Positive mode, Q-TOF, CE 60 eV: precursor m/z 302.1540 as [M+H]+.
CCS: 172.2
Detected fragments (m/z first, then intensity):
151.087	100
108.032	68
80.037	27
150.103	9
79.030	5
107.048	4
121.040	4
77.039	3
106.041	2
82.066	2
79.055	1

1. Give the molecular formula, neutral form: C13H23N3O3S
2. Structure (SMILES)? CCS(=O)(=O)CC(C)NC(=O)c1cc(CC(C)C)n[nH]1
3. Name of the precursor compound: N-[1-(ethanesulfonyl)propan-2-yl]-3-(2-methylpropyl)-1H-pyrazole-5-carboxamide
